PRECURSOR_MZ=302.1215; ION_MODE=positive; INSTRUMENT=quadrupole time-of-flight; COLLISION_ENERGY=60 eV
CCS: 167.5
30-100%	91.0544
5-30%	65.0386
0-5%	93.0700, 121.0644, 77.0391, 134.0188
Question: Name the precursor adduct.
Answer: [M+H]+
Question: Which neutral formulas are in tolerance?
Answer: C17H19NO2S (+1.9 ppm), C8H20ClN5O5 (-3.6 ppm), C9H23N3O4S2 (+4.1 ppm), C13H19NO7 (-6.4 ppm), C10H22ClFN3O2P (+6.7 ppm); 36 CHNOPSFCl formulas within 10 ppm
Question: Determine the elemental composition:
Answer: C17H19NO2S
Question: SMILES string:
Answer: COc1ccccc1CNC(=O)CSc1ccc(C)cc1
